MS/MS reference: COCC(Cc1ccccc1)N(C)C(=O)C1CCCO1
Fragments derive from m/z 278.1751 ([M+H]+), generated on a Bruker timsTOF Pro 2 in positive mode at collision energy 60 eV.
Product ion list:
Weak (<5%): 71.0502,133.0896 | Medium (5-30%): 117.0705 | Strong (>30%): 91.0549,115.0546
